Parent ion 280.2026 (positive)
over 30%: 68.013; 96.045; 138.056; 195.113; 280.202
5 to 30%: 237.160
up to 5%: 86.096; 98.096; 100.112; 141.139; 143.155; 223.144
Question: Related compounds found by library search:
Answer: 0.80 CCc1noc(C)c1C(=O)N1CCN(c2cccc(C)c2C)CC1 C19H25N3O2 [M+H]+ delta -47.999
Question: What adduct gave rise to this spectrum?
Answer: [M+H]+
Question: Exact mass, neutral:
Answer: 279.1947
Question: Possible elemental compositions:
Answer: C8H25N9S (-0.1 ppm), C12H26FN3O3 (-1.8 ppm), C15H25N3O2 (+2.3 ppm), C13H30NO3P (-3.6 ppm), C10H26ClN7 (+5.4 ppm); 8 CHNOPSFCl formulas within 10 ppm
Question: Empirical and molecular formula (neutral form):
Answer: C15H25N3O2
Question: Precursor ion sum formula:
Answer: C15H26N3O2+
Question: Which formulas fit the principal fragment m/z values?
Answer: 195.113 C10H15N2O2+, 138.056 C7H8NO2+, 68.013 C3H2NO+
Question: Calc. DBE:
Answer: 5
Question: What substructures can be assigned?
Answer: amide, tertiary amine
Question: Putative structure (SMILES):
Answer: CCCN1CCCN(C(=O)c2c(CC)noc2C)CC1
Question: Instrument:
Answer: Bruker timsTOF Pro 2
Question: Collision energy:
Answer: 20/40/60 eV combined
Question: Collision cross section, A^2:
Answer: 164.8
